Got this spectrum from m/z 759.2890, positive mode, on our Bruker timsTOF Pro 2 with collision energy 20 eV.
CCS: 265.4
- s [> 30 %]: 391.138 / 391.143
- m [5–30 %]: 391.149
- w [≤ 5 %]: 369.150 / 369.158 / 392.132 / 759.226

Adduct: [2M+Na]+
Formula: C19H20N4O4
Rdbe: 12
